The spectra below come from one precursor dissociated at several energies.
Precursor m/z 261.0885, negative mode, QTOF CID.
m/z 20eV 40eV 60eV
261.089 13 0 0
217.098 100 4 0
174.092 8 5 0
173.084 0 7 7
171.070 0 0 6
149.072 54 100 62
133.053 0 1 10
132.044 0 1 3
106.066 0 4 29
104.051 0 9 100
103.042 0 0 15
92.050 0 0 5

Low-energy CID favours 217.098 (C12H13N2O2-), whereas high-energy CID favours 104.051 (C7H6N-).
1. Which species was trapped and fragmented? [M-H]-
2. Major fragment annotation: 217.098 C12H13N2O2-, 149.072 C8H9N2O-, 133.053 C8H7NO-, 106.066 C7H8N-, 104.051 C7H6N-, 103.042 C7H5N-
3. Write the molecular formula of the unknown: C13H14N2O4
4. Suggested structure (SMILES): NC(=O)Cc1ccc(NC(=O)C2(C(=O)O)CC2)cc1
5. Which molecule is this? 1-{[4-(carbamoylmethyl)phenyl]carbamoyl}cyclopropane-1-carboxylic acid
